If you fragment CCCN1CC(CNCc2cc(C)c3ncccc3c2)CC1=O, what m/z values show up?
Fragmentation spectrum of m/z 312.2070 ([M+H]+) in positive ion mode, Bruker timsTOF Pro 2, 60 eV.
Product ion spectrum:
• 117.058 → 18
• 129.067 → 13
• 130.066 → 11 "C9H8N+"
• 141.058 → 16 "C10H7N+"
• 142.065 → 10 "C10H8N+"
• 154.065 → 52 "C11H8N+"
• 156.081 → 100 "C11H10N+"
CCS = 172.2
